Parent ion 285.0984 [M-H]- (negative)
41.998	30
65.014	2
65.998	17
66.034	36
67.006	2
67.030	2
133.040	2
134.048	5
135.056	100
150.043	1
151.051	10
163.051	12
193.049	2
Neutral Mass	286.1066
Formula	C14H14N4O3
Fragments	163.051 C8H7N2O2-; 151.051 C7H7N2O2-; 135.056 C7H7N2O-; 134.048 C7H6N2O-; 41.998 CNO-
Diagnostic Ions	41.998 = cyanate
Smiles	O=C(NOCc1cccnc1)c1cc(=O)[nH]c(C2CC2)n1
Instrument	Orbitrap ID-X
Collision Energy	60% (normalized)
